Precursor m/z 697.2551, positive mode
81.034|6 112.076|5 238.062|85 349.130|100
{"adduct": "[2M+H]+", "formula": "C19H16N4O3", "fragments": "349.130 C19H17N4O3+, 238.062 C13H8N3O2+, 112.076 C6H10NO+, 81.034 C5H5O+", "smiles": "CN(Cc1ccco1)C(=O)Nc1ccc(Oc2cccc(C#N)c2)nc1", "instrument": "Bruker timsTOF Pro 2", "collision_energy": "stepped 20/40/60 eV", "ccs": "258.2"}
